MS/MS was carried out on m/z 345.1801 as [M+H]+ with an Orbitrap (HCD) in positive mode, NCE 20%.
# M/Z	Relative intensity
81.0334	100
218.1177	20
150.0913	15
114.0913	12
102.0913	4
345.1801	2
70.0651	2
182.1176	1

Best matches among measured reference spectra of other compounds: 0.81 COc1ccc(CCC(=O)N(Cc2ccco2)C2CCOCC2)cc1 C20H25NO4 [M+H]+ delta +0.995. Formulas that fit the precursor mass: C14H25ClN6O2 (+0.2 ppm), C12H21FN8O3 (+2.2 ppm), C19H24N2O4 (-2.3 ppm), C9H26Cl2N10 (+2.7 ppm), C17H23F3N2O2 (+4.8 ppm); 25 CHNOPSFCl formulas within 5 ppm. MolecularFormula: C19H24N2O4. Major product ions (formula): 218.1177 C13H16NO2+; 150.0913 C9H12NO+; 81.0334 C5H5O+. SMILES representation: CCOc1ccccc1NC(=O)N(Cc1ccco1)C1CCOCC1.
